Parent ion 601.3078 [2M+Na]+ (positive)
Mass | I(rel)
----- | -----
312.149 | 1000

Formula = C16H20FN3O
Rdbe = 8
Instrument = Bruker timsTOF Pro 2
Collision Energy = 40 eV
Ccs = 244.7
